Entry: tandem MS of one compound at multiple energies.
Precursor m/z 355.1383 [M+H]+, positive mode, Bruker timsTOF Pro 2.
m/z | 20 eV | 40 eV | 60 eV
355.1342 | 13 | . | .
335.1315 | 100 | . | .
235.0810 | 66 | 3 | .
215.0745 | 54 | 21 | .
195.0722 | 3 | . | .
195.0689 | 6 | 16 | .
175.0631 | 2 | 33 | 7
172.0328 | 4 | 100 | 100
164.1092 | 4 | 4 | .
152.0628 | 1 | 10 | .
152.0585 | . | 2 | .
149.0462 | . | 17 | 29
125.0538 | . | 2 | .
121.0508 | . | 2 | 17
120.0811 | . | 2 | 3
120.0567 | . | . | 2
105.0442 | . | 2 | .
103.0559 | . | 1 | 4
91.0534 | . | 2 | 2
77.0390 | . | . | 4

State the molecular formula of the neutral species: C16H17F3N4O2
Candidate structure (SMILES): Cn1cc(NC(=O)N2CCOCC2c2ccccc2)c(C(F)(F)F)n1
